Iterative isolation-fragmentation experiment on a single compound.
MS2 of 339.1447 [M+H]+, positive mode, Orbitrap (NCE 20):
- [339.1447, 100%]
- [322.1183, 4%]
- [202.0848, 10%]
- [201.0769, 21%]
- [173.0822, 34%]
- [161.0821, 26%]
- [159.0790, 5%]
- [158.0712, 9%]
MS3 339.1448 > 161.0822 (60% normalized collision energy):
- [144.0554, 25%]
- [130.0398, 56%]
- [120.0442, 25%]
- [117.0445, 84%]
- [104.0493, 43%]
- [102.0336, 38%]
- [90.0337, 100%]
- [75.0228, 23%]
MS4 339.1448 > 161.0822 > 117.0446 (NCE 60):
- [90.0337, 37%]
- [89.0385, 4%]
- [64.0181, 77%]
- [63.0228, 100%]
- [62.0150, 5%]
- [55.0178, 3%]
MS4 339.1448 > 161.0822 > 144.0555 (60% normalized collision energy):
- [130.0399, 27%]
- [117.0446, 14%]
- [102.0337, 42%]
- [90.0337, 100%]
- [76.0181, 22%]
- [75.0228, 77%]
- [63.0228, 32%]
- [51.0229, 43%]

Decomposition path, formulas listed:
C18H19N4O3+ -(C10H10O3)-> C8H9N4+ -(CH4N2)-> C7H5N2+
C18H19N4O3+ -(C10H10O3)-> C8H9N4+ -(H3N)-> C8H6N3+
Question: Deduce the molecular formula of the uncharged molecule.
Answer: C18H18N4O3
Question: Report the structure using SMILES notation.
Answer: c1(OCC)ccccc1OCC(=O)NN=C1N=C(N)c2ccccc21
